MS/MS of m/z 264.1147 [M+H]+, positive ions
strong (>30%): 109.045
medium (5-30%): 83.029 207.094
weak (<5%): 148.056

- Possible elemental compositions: C14H18NO2P (-0.3 ppm), C5H16ClF2N7O (+0.5 ppm), C15H18ClNO (-1.0 ppm), C13H14FN3O2 (+1.6 ppm), C12H19ClFNO2 (-5.4 ppm); 15 CHNOPSFCl formulas within 10 ppm
- Neutral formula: C13H14FN3O2
- Write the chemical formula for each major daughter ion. 109.045 C7H6F+
- Are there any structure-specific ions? 109.045 = fluorobenzyl
- Report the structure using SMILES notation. Cc1cc(NC(=O)N(C)Cc2ccc(F)cc2)no1
- MS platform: Bruker timsTOF Pro 2
- Energy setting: stepped 20/40/60 eV
- CCS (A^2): 154.2
